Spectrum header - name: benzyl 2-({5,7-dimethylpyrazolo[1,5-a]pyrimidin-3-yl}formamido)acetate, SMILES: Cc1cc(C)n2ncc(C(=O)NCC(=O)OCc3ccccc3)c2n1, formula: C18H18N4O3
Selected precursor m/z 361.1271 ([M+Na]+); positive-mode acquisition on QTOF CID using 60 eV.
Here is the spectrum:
91.0545 = 100 | 92.0489 = 3 | 119.0321 = 4 | 120.0627 = 4 | 131.0600 = 2 | 141.0516 = 3 | 147.0224 = 3 | 171.0961 = 4 | 174.0605 = 8 | 174.0656 = 24 | 222.1066 = 2
Ion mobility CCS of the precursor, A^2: 180.1
